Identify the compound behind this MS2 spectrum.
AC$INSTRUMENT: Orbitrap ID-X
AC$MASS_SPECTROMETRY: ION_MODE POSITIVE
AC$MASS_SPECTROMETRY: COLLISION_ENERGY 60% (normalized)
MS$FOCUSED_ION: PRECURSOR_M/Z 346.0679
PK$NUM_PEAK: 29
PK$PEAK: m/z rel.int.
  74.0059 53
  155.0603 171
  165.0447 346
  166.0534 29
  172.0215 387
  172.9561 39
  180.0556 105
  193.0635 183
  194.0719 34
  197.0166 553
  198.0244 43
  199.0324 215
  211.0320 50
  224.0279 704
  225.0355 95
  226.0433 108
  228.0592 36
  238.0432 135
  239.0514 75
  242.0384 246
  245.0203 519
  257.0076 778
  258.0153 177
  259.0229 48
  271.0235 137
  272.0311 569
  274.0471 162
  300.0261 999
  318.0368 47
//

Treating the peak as [M+H]+ leaves a neutral of 346.0679 - 1.0073 = 345.0606 Da.
Q: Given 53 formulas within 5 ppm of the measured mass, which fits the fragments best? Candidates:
C10H14F3N3O5S 0.0 ppm, 91%
C16H15N3O2S2 +0.2 ppm, 99%
C8H16F5N3O2S2 +0.6 ppm, 97%
C8H8F5N7O3 -0.7 ppm, 92%
Rather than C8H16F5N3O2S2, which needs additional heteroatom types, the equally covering C16H15N3O2S2 is selected (+0.2 ppm, RDBE 11).
Fragments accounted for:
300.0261 C14H10N3OS2+, loss of ethanol (C2H6O)
274.0471 C13H12N3S2+, loss of C3H4O2
272.0311 C13H10N3S2+, loss of C3H6O2 (methyl acetate or propionic acid)
258.0153 C12H8N3S2+, loss of C4H8O2
242.0384 C12H8N3OS+, loss of C4H8OS
238.0432 C13H8N3S+, loss of C3H8O2S
224.0279 C12H6N3S+, loss of C4H10O2S
Rough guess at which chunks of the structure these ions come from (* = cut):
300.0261 *C(=O)c1sc2nc(SC)nc(-c3ccccc3)c2c1N
274.0471 *c1sc2nc(SC)nc(-c3ccccc3)c2c1N
272.0311 *c1sc2nc(SC)nc(-c3ccccc3)c2c1N
258.0153 *Sc1nc(-c2ccccc2)c2c(N)c(*)sc2n1
Conclusion: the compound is c1(C(=O)OCC)sc2nc(SC)nc(-c3ccccc3)c2c1N, formula C16H15N3O2S2.
